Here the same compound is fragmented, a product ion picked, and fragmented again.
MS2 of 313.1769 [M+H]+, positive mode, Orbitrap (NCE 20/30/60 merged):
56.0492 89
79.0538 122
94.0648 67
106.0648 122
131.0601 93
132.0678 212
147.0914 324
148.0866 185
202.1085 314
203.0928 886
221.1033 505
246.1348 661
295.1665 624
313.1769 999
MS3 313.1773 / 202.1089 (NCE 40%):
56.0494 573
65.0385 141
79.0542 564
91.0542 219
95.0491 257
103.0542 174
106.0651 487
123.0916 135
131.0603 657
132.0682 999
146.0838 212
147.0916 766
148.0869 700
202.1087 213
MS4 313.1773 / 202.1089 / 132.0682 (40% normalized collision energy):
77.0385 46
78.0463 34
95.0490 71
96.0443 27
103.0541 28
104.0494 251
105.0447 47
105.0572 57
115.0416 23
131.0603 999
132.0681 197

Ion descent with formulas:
C16H21N6O+, minus C6H9NO gives C10H12N5+
{"formula": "C16H20N6O", "smiles": "Cc1nn(C)c(C)c1-c1cc(C(=O)NCCn2cccc2)[nH]n1"}
